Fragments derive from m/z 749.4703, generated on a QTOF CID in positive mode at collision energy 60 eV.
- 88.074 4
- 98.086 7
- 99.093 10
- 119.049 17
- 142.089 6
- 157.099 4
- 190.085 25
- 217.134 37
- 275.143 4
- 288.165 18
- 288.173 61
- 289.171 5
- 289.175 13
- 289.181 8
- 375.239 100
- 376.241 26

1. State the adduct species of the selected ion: [2M+H]+
2. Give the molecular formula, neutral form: C20H30N4O3
3. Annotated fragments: 375.239 C20H31N4O3+; 288.173 C16H22N3O2+; 217.134 C13H17N2O+; 190.085 C11H12NO2+; 119.049 C8H7O+
4. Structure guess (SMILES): CN1CCN(Cc2ccc(C(=O)NCCC(=O)N3CCOCC3)cc2)CC1
5. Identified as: 4-[(4-methylpiperazin-1-yl)methyl]-N-[3-(morpholin-4-yl)-3-oxopropyl]benzamide
